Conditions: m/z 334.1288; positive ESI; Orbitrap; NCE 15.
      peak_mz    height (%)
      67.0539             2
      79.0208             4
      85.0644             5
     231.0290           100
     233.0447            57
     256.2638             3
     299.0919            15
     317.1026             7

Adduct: [M+NH4]+
Neutral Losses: H3N (ammonia from the adduct) to 317.1026
Formula: C17H16O6
Smiles: COc1c2ccoc2c(OCC2OC2(C)C)c2oc(=O)ccc12
Name: Byakangelicol
